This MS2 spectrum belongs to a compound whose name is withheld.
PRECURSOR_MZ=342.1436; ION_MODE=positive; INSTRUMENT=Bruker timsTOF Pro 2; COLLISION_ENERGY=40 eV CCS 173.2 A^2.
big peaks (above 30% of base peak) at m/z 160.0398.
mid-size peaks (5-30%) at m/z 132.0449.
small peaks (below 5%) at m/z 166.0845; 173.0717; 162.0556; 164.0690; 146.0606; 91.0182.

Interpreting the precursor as [M+H]+ gives M = 342.1436 - 1.0073, i.e. 341.1363 Da.
formula_candidates=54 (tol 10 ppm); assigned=C16H18F3N3O2; error=+3.6 ppm; rdbe=8
Assigned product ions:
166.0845 C7H11F3N+, loss of C9H8N2O2
160.0398 C9H6NO2+, loss of C7H13F3N2
132.0449 C8H6NO+, loss of C8H13F3N2O
Annotation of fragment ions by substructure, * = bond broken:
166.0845 *CC1CCN(CC(F)(F)F)C1
160.0398 *C(=O)c1cccc2oc(C)nc12
132.0449 *c1cccc2oc(C)nc12
ID: c12cccc(C(=O)NCC3CCN(CC(F)(F)F)C3)c1nc(C)o2  FORMULA: C16H18F3N3O2
